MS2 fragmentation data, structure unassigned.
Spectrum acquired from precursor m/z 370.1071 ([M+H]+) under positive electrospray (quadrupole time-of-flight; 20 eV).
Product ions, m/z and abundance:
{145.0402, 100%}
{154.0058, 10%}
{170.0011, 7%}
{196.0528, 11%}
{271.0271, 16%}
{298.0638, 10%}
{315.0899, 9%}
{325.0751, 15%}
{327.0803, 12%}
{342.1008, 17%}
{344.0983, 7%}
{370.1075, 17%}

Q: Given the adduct [M+H]+, what is the neutral mass? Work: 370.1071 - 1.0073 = 369.0998 Da.
Elemental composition C18H16ClN5O2 (+1.5 ppm, RDBE 13), picked from 120 formulas within 10 ppm.
Main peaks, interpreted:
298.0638 C17H13ClNO2+, loss of CH4N4
196.0528 C10H11ClNO+, loss of C8H6N4O
170.0011 C7H5ClNO2+, loss of C11H12N4
154.0058 C7H5ClNO+, loss of C11H12N4O
Pieces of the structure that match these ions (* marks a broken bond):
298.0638 *c1cccc(C(=O)N2CC(CC)Oc3c(Cl)cccc32)c1
196.0528 *N1CC(CC)Oc2c(Cl)cccc21
Identified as CCC1CN(C(=O)c2cccc(-n3cnnn3)c2)c2cccc(Cl)c2O1 (molecular formula C18H16ClN5O2).
